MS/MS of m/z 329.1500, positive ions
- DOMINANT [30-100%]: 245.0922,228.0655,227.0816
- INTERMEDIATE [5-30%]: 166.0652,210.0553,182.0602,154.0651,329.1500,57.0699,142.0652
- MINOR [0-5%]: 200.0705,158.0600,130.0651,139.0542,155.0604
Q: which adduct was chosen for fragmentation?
[M+H]+
Which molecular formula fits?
C18H20N2O4
Proposed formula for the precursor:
C18H21N2O4+
Assign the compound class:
Pyridines and derivatives / Pyridinecarboxylic acids and derivatives
SMILES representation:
CC(C)CC(=O)n1cc(C(N)=O)c(=O)cc1C(O)c1ccccc1
Which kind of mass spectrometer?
Orbitrap ID-X
Collision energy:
NCE 15/20/60 merged
